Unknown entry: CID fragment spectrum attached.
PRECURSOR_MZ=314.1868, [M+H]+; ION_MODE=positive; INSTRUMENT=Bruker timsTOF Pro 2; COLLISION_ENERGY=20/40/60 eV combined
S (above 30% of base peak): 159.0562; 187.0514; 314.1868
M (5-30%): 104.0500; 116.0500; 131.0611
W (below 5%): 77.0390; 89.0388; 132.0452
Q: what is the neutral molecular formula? C18H23N3O2. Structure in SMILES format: CC(C)C1CCN(C(=O)c2cccc(-n3cc[nH]c3=O)c2)CC1.
